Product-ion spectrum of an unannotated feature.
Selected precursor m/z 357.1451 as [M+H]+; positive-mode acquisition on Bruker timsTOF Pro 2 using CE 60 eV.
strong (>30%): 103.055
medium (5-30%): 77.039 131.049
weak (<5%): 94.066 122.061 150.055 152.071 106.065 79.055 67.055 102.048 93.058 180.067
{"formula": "C19H20N2O5", "smiles": "O=C(NC1(c2ccc3c(c2)OCO3)CC1)c1coc(C2CCOCC2)n1"}
